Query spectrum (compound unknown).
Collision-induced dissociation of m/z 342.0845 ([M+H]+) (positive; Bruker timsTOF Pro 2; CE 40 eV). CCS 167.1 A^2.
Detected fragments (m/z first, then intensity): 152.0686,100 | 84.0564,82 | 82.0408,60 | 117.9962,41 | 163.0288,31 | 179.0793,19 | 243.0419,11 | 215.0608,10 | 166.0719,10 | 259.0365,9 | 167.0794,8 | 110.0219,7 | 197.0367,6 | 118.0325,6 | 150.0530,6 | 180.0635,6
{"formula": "C10H14F3N5O3S", "smiles": "Cn1nncc1S(=O)(=O)NC1CCCN(CC(F)(F)F)C1=O"}
